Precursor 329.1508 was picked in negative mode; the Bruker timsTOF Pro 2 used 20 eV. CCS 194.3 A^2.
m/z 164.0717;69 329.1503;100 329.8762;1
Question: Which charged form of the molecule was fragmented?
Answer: [M-H]-
Question: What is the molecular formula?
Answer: C18H22N2O4
Question: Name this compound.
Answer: ethyl 3-[1-(cyclopropylcarbamoyl)cyclobutaneamido]benzoate
Question: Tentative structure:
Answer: CCOC(=O)c1cccc(NC(=O)C2(C(=O)NC3CC3)CCC2)c1
